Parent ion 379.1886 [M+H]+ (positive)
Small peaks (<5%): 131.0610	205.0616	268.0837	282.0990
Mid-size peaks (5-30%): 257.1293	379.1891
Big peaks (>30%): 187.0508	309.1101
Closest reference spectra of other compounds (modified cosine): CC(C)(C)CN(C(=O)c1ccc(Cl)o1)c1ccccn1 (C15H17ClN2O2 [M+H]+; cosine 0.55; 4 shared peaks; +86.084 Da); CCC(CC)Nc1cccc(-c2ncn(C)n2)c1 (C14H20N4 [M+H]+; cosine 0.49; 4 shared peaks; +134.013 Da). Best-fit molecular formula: C20H22N6O2. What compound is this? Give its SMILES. Cn1cc(-c2noc(-c3cc(C4CC4)nc4onc(CC(C)(C)C)c34)n2)cn1. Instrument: Bruker timsTOF Pro 2. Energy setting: 20 eV. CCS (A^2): 198.2.
